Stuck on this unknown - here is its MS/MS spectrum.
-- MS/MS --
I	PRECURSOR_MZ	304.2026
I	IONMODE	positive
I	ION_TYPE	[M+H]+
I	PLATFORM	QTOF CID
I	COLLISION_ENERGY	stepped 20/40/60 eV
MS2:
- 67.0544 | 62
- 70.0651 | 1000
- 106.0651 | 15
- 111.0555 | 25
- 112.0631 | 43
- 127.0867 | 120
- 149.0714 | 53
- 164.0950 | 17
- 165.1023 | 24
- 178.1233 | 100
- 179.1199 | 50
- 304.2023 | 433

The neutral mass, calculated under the [M+H]+ assumption, is 304.2026 - 1.0073 = 303.1953 Da.
Accurate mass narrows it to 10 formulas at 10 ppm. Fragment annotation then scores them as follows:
C14H26FN3O3 -1.6 ppm, 86%
C17H25N3O2 +2.1 ppm, 97%
C12H26ClN7 +5.0 ppm, 86%
C10H22FN9O +7.2 ppm, 93%
C14H29N3O2S -9.0 ppm, 83%
Result: C17H25N3O2 explains the most MS/MS signal at +2.1 ppm, RDBE 7.
Peak-by-peak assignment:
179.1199 C10H15N2O+, loss of C7H11NO
178.1233 C11H16NO+, loss of C6H10N2O
149.0714 C8H9N2O+, loss of C9H17NO
127.0867 C6H11N2O+, loss of C11H15NO
112.0631 C5H8N2O+, loss of C12H18NO
70.0651 C4H8N+, loss of C13H18N2O2; pyrrolinium (proline/pyrrolidine immonium)
67.0544 C5H7+, loss of C12H19N3O2
Bond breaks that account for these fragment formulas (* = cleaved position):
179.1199 *CCCC(*)c1c(C)nn(C)c1OC
178.1233 *C1CCCN1C(=O)CC1C=CCC1
149.0714 *CC(*)c1c(C)nn(C)c1OC
127.0867 *c1c(C)nn(C)c1OC
Identified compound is 2-(cyclopent-2-en-1-yl)-1-[2-(5-methoxy-1,3-dimethyl-1H-pyrazol-4-yl)pyrrolidin-1-yl]ethan-1-one; C17H25N3O2; COc1c(C2CCCN2C(=O)CC2C=CCC2)c(C)nn1C
